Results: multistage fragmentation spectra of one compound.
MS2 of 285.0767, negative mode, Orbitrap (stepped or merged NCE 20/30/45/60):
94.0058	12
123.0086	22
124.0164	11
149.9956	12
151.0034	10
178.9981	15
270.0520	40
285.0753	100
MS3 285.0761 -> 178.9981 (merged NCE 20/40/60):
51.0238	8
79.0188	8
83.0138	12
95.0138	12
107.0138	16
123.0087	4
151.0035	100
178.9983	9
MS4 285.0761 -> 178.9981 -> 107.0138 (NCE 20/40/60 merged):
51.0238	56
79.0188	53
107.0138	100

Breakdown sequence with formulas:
C16H13O5- -(C8H10)-> C8H3O5- -(C2O3)-> C6H3O2-
{"adduct": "[M-H]-", "formula": "C16H14O5", "class": "O-methylated flavonoids", "smiles": "COc1cc2c(cc1O)OC(c1ccccc1)C(O)C2=O", "name": "7-Hydroxy-6-methoxydihydroflavonol", "reported_from": "Dalbergia ecastaphyllum"}
